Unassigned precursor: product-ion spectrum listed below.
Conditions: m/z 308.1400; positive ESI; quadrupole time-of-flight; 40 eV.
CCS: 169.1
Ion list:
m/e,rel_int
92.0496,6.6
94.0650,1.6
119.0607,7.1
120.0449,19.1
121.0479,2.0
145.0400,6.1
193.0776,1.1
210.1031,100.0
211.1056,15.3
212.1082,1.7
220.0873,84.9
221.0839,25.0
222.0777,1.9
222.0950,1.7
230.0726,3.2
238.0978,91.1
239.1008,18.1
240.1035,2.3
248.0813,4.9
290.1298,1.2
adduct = [M+H]+
formula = C18H17N3O2
smiles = CC(C)C(=O)Nc1ccccc1-c1nc2ccccc2[nH]c1=O
